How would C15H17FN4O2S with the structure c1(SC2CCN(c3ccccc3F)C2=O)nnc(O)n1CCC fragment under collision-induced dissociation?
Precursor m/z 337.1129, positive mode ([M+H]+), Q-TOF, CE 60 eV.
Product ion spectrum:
124.056	100
178.067	48
122.040	38
86.035	19
77.038	13
150.072	13
137.027	11
95.029	10
CCS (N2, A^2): 176.4
